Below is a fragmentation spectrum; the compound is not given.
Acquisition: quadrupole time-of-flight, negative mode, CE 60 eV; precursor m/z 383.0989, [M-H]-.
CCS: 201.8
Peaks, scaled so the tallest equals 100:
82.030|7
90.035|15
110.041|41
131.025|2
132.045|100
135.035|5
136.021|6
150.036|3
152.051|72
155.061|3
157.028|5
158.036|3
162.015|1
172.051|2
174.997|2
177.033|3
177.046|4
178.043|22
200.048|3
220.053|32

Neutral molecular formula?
C19H17FN4O2S
Title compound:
N-[5-(2,4-dimethylphenyl)-1,3,4-thiadiazol-2-yl]-5-acetamido-2-fluorobenzamide
Suggested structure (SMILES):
CC(=O)Nc1ccc(F)c(C(=O)Nc2nnc(-c3ccc(C)cc3C)s2)c1
